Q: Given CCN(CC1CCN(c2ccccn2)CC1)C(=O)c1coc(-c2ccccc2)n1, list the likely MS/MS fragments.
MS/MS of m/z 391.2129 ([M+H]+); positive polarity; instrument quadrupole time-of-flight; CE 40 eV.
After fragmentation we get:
m/z (Th)	Relative
107.0614	14
121.0770	6
147.0926	3
172.0408	10
173.1084	2
175.1241	100
